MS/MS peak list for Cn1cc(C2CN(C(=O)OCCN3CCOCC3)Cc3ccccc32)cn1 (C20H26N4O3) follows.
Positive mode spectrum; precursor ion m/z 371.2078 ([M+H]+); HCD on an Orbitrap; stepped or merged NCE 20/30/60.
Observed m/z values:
114.091 -- 1000;
371.207 -- 391;
70.065 -- 145;
284.139 -- 120;
197.107 -- 68;
84.080 -- 58;
42.034 -- 28;
115.054 -- 27
